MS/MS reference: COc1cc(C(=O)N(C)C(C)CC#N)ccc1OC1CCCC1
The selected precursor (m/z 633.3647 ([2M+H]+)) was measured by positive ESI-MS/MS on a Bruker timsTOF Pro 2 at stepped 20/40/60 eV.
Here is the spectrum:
mass_to_charge = np.array([317.1865, 151.0396, 249.1238, 219.1028, 125.0715, 182.0820, 125.0606, 164.0714])
intensity = np.array([1000, 231, 92, 71, 70, 65, 36, 29])
CCS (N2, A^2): 254.1
